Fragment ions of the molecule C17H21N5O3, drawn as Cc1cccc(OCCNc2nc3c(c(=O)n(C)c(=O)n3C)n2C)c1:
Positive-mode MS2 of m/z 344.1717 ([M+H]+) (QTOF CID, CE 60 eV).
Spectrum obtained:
above 30% of base peak	110.0720	149.0466 [C6H5N4O+]	164.0699
5-30%	81.0456	82.0408	82.0531	83.0611	91.0552 [C7H7+]	96.0565	97.0640	123.0674	124.0748	136.0749 [C8H10NO+]	151.0622 [C6H7N4O+]	152.0696	179.0935	181.0729 [C7H9N4O2+]	194.0679 [C7H8N5O2+]	208.0839 [C8H10N5O2+]	209.0904
